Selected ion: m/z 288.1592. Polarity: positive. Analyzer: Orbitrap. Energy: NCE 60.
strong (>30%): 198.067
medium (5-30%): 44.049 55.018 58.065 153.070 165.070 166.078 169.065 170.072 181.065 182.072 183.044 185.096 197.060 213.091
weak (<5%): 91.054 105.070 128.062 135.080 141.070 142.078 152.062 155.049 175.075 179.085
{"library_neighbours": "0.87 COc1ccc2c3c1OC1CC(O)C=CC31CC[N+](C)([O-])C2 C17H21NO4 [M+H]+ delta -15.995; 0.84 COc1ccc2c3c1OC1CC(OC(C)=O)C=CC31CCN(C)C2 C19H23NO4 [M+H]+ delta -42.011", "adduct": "[M+H]+", "formula": "C17H21NO3", "precursor_ion": "C17H22NO3+", "class": "Galanthamine-type amaryllidaceae alkaloids", "np_class": "Alkaloids; Tyrosine alkaloids; Amarylidaceae alkaloids", "smiles": "C1=CC23CCN(C)Cc4ccc(OC)c(c42)OC3CC1O", "name": "galanthamine", "main_family": "Amaryllidaceae"}
